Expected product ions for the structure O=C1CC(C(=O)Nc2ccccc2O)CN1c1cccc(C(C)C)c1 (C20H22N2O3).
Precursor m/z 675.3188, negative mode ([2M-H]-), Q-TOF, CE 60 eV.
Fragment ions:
108.0449 445
118.0299 155
134.0975 72
146.0612 98
158.0610 264
190.0506 999
202.0504 540
228.1025 169
337.1552 357
